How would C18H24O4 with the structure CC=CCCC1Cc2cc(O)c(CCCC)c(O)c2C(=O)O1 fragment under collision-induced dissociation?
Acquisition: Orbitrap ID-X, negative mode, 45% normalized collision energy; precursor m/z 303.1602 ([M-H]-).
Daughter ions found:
major [>30%]: 161.0603 [C10H9O2-] / 205.0496 [C11H9O4-] / 303.1586 [C18H23O4-] | moderate [5-30%]: 161.0968 [C11H13O-] / 175.0759 [C11H11O2-] / 201.0550 [C12H9O3-] / 205.0858 [C12H13O3-] / 259.1689 [C17H23O2-]
